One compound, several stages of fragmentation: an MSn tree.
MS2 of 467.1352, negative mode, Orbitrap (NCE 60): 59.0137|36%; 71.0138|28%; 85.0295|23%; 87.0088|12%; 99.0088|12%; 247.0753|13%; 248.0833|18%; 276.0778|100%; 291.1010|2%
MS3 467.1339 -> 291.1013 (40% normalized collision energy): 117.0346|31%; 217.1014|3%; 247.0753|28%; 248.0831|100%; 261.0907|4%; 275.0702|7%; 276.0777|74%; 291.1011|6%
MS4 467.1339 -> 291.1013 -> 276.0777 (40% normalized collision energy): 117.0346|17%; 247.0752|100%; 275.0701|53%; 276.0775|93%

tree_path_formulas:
C25H23O9- -(C6H8O6)-> C19H15O3- -(CH3)-> C18H12O3-
What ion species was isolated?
[M-H]-
Formula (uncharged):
C25H24O9
So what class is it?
Terphenyls
Structural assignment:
COc1c(-c2ccccc2)cc(OC2OC(C(=O)O)C(O)C(O)C2O)c(-c2ccccc2)c1O
Identified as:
Echoside B
